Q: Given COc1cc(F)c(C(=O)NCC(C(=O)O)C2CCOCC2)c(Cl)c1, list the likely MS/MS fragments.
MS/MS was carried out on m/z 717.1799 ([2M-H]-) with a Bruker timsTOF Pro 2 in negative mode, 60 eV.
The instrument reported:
	143.070 = 7 <C7H11O3->
	143.074 = 5
	198.071 = 5
	198.077 = 27 <C9H12NO4->
	202.006 = 3
	358.086 = 100 <C16H18ClFNO5->
